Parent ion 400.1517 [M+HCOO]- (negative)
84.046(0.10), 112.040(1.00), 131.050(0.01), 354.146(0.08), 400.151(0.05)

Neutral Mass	355.1532
Formula	C19H21N3O4
Smiles	c1c(C(=O)N2CC(N3CC(C(=O)NC)CC3=O)C2)oc2c(C)cccc12
Instrument	Bruker timsTOF Pro 2
Collision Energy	20/40/60 eV combined
Ccs	199.3
